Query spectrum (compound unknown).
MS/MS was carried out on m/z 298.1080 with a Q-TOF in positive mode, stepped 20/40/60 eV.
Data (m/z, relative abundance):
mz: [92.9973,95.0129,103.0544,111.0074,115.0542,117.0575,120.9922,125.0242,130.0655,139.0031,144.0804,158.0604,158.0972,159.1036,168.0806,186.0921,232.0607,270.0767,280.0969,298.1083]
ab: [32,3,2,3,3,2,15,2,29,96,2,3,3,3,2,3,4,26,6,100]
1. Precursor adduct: [M+H]+
2. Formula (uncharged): C17H15NO4
3. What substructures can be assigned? carboxylic acid, amide, benzene ring, furan
4. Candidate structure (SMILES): O=C(O)c1coc(C(=O)N2CC3(CCC3)c3ccccc32)c1
